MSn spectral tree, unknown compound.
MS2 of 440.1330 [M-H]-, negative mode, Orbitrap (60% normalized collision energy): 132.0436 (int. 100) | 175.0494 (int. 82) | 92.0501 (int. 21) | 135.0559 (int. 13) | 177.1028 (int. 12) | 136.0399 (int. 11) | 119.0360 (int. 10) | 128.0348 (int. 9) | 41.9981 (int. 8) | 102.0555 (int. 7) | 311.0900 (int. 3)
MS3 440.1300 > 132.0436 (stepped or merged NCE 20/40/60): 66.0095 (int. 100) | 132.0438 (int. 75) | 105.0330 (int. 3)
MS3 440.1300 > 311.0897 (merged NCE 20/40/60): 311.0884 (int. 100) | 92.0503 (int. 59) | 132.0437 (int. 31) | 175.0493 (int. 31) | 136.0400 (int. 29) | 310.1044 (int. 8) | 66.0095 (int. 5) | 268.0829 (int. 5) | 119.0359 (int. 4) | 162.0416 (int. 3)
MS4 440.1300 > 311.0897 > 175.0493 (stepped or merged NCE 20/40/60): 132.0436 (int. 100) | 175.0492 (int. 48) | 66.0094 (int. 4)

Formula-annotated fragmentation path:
C19H18N7O6- -(C13H14N3O6)-> C6H4N4-
Formula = C19H19N7O6
Class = Amino acids, peptides, and analogues
Smiles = Nc1nc(=O)c2nc(CNc3ccc(C(=O)NC(CCC(=O)O)C(=O)O)cc3)cnc2[nH]1
Name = 2-((4-((2-Amino-4-Oxo-1H-Pteridin-6-Yl)Methylamino)Benzoyl)Amino)Pentanedioic Acid
